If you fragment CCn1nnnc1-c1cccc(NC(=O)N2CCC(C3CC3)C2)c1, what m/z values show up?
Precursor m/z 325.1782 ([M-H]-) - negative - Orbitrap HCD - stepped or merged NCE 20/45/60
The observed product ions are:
Product m/z	relative abundance	ion
41.998	8	CNO-
115.030	3	C7H3N2-
117.045	2	C7H5N2-
131.048	10
142.041	3	C8H4N3-
143.025	11
157.028	3
158.035	75
159.056	3	C9H7N2O-
254.129	10
267.125	10
297.172	10
325.178	100	C17H21N6O-
